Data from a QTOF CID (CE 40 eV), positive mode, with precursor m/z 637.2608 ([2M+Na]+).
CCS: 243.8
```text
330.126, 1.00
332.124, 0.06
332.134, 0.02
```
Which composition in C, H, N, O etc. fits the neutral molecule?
C15H21N3O2S
